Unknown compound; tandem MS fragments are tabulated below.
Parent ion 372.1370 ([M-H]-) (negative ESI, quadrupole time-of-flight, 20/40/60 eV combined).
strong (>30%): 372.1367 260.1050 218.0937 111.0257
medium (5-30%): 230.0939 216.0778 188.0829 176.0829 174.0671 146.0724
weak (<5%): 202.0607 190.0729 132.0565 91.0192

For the [M-H]- case the neutral comes to 372.1370 + 1.0073 = 373.1443 Da.
Accurate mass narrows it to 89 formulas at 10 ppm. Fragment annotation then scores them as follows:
C19H20FN3O4 +1.3 ppm, 100%
C11H19N9O6 -4.2 ppm, 100%
C22H19N3O3 +4.4 ppm, 100%
C19H20FN3O4 and C11H19N9O6 explain the fragments about equally well. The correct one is C19H20FN3O4 (+1.3 ppm, RDBE 11).
Major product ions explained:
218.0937 C11H12N3O2-, loss of C8H7FO2
216.0778 C11H10N3O2-, loss of C8H9FO2
188.0829 C10H10N3O-, loss of C9H9FO3
176.0829 C9H10N3O-, loss of C10H9FO3
174.0671 C9H8N3O-, loss of C10H11FO3
146.0724 C8H8N3-, loss of C11H11FO4
111.0257 C6H4FO-, loss of C13H15N3O3
The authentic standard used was 3,5-diacetamido-N-[2-(2-fluorophenoxy)ethyl]benzamide, C19H20FN3O4, SMILES C(C)(=O)Nc1cc(NC(C)=O)cc(C(=O)NCCOc2ccccc2F)c1.
